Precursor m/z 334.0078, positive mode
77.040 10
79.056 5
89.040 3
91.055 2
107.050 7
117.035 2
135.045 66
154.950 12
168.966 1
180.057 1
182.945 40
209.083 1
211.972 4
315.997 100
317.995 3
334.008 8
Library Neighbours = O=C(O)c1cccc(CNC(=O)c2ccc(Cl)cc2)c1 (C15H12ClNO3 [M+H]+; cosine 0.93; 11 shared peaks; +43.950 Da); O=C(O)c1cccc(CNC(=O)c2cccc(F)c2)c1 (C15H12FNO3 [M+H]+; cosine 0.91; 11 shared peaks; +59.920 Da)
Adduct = [M+H]+
Formula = C15H12BrNO3
Rdbe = 10
Groups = carboxylic acid, amide, benzene ring, aryl bromide
Smiles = C(NC(=O)c1ccccc1Br)c1cccc(C(=O)O)c1
Instrument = Bruker timsTOF Pro 2
Collision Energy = 20/40/60 eV combined
Ccs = 168.6
